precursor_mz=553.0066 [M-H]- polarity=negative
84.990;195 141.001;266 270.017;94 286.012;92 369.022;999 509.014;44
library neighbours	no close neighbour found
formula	C21H13ClF6N2O5S
smiles	O=C(O)c1ccc(S(=O)(=O)N(Cc2ccc(OC(F)(F)F)cc2)c2ncc(C(F)(F)F)cc2Cl)cc1
instrument	Orbitrap ID-X
collision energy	NCE 30
